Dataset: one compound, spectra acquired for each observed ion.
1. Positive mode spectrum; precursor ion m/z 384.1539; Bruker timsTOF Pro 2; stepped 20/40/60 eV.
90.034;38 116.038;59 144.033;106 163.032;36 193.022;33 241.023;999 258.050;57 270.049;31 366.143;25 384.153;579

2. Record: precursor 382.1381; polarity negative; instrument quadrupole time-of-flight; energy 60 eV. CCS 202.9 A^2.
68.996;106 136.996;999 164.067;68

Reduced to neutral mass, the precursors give 383.1466 from 384.1539 as [M+H]+, 383.1454 from 382.1381 as [M-H]-.
Anyone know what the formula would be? C18H20F3N3O3
Major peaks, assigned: from the [M+H]+ precursor, 270.049 C11H7F3N3O2+, 258.050 C10H7F3N3O2+, 241.023 C10H4F3N2O2+, 90.034 C6H4N+
Putative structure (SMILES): CCC1(CNC(=O)c2cccc(-c3noc(C(F)(F)F)n3)c2)CCOCC1
